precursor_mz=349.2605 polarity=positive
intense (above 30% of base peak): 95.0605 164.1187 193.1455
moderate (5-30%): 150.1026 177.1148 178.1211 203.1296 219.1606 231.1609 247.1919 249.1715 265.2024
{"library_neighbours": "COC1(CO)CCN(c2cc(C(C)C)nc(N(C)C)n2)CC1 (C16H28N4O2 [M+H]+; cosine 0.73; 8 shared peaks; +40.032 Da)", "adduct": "[M+H]+", "neutral_mass": "348.2525", "candidate_formulas": "C19H32N4O2 (+2.0 ppm), C18H37ClN2O2 (-3.3 ppm), C14H33ClN8 (+4.5 ppm), C12H29FN10O (+6.4 ppm); 15 CHNOPSFCl formulas within 10 ppm", "formula": "C19H32N4O2", "fragments": "231.1609 C13H19N4+; 193.1455 C10H17N4+; 164.1187 C9H14N3+", "smiles": "CC(C)c1cc(N2CCC(OC3CCOCC3)CC2)nc(N(C)C)n1", "name": "N,N-dimethyl-4-[4-(oxan-4-yloxy)piperidin-1-yl]-6-(propan-2-yl)pyrimidin-2-amine", "instrument": "Bruker timsTOF Pro 2", "collision_energy": "60 eV", "ccs": "196.7"}
